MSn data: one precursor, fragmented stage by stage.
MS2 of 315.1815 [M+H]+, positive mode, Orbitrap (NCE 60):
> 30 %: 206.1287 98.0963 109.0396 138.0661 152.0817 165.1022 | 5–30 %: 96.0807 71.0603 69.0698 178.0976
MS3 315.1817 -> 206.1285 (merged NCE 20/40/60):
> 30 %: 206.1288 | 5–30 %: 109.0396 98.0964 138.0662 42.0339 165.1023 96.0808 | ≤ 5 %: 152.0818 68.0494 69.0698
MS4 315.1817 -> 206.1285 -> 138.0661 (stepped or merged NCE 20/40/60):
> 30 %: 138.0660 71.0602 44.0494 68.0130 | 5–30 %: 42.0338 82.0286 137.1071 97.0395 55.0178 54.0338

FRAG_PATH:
C17H23N4O2+ -(C6H7NO)-> C11H16N3O+ -(C5H8)-> C6H8N3O+
What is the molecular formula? C17H22N4O2
Structure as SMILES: Cc1cccnc1OCC1CCN(c2cc(=O)n(C)cn2)CC1
